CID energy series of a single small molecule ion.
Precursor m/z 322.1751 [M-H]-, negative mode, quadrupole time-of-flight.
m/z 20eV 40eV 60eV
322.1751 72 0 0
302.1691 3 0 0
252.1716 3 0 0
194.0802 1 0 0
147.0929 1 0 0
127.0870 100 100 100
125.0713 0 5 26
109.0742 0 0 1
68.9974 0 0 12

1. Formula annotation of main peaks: 127.0870 C6H11N2O-, 125.0713 C6H9N2O-
2. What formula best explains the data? C14H24F3N3O2
3. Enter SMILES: CC(C)(C)CC(NC(=O)N1CCC(C(N)=O)CC1)C(F)(F)F
4. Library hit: N1-(1,1,1-trifluoro-4,4-dimethylpentan-2-yl)piperidine-1,4-dicarboxamide
